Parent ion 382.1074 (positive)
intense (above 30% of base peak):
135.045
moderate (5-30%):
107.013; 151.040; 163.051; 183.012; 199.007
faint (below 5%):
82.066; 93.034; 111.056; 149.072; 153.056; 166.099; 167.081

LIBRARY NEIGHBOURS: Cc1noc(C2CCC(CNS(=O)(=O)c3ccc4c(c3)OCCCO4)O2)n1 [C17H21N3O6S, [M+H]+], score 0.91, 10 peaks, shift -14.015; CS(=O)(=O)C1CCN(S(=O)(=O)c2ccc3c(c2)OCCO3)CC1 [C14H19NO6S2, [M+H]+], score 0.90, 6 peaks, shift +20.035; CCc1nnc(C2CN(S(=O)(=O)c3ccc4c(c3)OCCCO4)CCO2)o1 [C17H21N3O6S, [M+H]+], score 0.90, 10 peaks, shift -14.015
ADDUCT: [M+H]+
FORMULA: C16H19N3O6S
FRAGMENTS: 199.007 C8H7O4S+, 183.012 C8H7O3S+, 163.051 C8H7N2O2+, 149.072 C8H9N2O+, 135.045 C8H7O2+, 107.013 C6H3O2+
RDBE: 9
SMILES: Cc1noc(C2CCC(CNS(=O)(=O)c3ccc4c(c3)OCCO4)O2)n1
INSTRUMENT: Bruker timsTOF Pro 2
COLLISION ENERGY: 40 eV
CCS: 183.5
